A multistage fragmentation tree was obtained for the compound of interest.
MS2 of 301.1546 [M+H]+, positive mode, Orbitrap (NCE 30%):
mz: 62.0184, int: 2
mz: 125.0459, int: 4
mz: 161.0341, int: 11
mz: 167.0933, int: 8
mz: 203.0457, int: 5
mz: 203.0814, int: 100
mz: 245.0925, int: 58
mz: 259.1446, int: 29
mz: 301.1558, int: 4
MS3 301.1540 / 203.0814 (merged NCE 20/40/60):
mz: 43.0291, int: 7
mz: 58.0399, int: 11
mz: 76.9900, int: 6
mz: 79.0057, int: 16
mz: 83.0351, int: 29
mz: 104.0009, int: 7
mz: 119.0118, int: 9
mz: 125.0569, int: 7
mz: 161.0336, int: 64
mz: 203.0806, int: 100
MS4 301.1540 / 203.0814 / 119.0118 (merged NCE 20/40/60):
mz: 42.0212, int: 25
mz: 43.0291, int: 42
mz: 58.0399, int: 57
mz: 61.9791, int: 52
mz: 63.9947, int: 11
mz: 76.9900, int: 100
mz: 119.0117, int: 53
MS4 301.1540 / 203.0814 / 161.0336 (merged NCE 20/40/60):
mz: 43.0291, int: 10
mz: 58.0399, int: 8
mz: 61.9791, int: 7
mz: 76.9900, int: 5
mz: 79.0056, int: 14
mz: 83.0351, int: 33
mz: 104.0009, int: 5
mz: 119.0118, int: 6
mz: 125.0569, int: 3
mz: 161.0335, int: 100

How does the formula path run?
C12H22ClN6O+, minus C6H10O gives C6H12ClN6+, minus C3H6 gives C3H6ClN6+
Molecular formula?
C12H21ClN6O
Proposed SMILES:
CCCCN(NC(C)=O)c1nc(Cl)nc(NC(C)C)n1
Exam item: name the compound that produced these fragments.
Acetic acid N'-butyl-N'-(4-chloro-6-isopropylamino-[1,3,5]triazin-2-yl)-hydrazide
